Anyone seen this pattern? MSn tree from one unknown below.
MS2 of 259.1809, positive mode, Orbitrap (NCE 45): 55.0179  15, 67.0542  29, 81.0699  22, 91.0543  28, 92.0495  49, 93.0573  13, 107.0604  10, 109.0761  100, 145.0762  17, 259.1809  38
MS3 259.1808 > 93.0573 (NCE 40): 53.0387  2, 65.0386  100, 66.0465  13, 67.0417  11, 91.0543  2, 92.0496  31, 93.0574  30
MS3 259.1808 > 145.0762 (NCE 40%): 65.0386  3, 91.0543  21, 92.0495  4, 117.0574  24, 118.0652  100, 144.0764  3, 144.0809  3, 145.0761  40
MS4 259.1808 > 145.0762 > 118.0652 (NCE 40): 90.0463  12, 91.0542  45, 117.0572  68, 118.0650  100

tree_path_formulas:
C16H23N2O+ -(C10H16NO)-> C6H7N+
C16H23N2O+ -(C7H14O)-> C9H9N2+ -(CHN)-> C8H8N+
- Which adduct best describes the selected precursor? [M+H]+
- Formula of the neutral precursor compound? C16H22N2O
- Please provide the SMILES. c1cncc(CNC(=O)C2CC2C2CCCCC2)c1
